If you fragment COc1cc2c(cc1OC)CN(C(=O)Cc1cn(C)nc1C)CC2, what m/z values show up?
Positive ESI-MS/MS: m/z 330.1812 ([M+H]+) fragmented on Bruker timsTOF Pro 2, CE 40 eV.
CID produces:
n	Peak m/z	RelativeIntensity	label
1	109.0766	1000	C6H9N2+
2	137.0715	113	C7H9N2O+
3	146.0707	44	C8H8N3+
4	147.0704	26	C9H9NO+
5	150.0680	36	C7H8N3O+
6	162.0582	38
7	162.0918	29	C10H12NO+
8	165.0914	183	C10H13O2+
9	176.0714	89	C10H10NO2+
10	177.0810	200	C10H11NO2+
11	191.0947	26	C11H13NO2+
12	192.1020	21	C11H14NO2+
13	194.1182	53	C11H16NO2+
14	314.1508	100	C17H20N3O3+
15	330.1823	27	C18H24N3O3+
Collision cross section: 179.1
